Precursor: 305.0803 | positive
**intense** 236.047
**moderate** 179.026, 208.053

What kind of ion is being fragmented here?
[M+H]+
What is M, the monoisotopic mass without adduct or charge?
304.0727
Molecular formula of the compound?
C14H13ClN4O2
Which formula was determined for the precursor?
C14H14ClN4O2+
Determine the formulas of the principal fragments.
236.047 C12H11ClNO2+, 208.053 C11H11ClNO+, 179.026 C10H8ClO+
SMILES:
COc1ccc(-c2ccc(CNn3cnnc3)o2)cc1Cl
Instrument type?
Orbitrap ID-X
Which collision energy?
NCE 15%
